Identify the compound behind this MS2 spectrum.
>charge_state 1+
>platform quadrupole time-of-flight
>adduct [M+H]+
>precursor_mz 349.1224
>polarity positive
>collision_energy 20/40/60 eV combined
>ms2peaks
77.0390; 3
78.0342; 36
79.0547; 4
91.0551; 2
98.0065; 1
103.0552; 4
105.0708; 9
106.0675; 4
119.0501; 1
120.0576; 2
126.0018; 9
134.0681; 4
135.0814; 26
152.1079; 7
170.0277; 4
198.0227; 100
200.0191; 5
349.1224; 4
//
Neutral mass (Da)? 348.1144. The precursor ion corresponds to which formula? C17H21N2O4S+. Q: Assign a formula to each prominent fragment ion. 200.0191 C11H6NOS+, 198.0227 C8H8NO3S+, 152.1079 C9H14NO+, 135.0814 C9H11O+, 126.0018 C5H4NOS+, 105.0708 C8H9+, 103.0552 C8H7+, 78.0342 C5H4N+. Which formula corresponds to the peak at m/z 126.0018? C5H4NOS+. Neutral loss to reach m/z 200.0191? C6H15NO3. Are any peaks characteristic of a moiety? 77.0390 = phenyl. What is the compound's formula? C17H20N2O4S. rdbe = 9. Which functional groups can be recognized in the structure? amide, methoxy, benzene ring, pyridine. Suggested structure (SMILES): COc1ccc(CCNC(=O)C(C)S(=O)(=O)c2ccccn2)cc1.
